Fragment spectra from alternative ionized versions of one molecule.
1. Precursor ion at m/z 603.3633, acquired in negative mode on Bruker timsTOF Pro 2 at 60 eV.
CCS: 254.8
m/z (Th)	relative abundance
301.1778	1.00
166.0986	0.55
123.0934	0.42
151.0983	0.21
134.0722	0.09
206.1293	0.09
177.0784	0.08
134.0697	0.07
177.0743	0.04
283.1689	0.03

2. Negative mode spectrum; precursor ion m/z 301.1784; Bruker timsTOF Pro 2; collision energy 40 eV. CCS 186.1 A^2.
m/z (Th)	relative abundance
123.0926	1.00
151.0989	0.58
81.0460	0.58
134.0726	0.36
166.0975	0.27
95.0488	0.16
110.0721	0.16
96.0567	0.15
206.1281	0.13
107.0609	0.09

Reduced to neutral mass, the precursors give 302.1853 from 603.3633 as [2M-H]-, 302.1857 from 301.1784 as [M-H]-.
1. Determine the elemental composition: C15H22N6O
2. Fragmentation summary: from the [2M-H]- precursor, 301.1778 C15H21N6O-; 166.0986 C8H12N3O-; 151.0983 C7H11N4-; 134.0722 C7H8N3-; 123.0934 C7H11N2-
3. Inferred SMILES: c1(C)nnc2n1CC(NC(=O)c1cc(CC(C)C)n[nH]1)CC2
